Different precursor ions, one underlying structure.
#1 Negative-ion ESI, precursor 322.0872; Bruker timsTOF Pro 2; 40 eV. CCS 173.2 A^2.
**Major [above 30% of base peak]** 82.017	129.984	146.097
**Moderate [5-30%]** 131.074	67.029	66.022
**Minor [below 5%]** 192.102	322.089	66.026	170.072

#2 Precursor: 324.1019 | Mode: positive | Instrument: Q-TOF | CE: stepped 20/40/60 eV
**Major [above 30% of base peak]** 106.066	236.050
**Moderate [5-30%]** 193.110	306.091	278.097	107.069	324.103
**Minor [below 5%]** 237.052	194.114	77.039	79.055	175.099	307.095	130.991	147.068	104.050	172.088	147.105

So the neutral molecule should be 323.0945 from 322.0872 as [M-H]-; 323.0946 from 324.1019 as [M+H]+.
Formula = C14H17N3O4S
Fragments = from the [M+H]+ precursor, 306.091 C14H16N3O3S+, 278.097 C13H16N3O2S+, 236.050 C10H10N3O2S+, 193.110 C11H15NO2+, 106.066 C7H8N+
Smiles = CCC(Cc1ccc(NS(=O)(=O)c2c[nH]cn2)cc1)C(=O)O
